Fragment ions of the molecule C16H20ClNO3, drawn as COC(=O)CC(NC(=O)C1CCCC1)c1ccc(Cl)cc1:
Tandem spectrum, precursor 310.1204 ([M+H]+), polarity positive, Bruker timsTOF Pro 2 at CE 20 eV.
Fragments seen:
low, below 5%: [310.1196]
mid, 5-30%: [69.0699 / 97.0651 / 140.0266 / 165.0106 / 182.0370 / 214.0641 / 236.0839 / 278.0947]
high, above 30% of base peak: [114.0918 / 155.0266 / 197.0369]
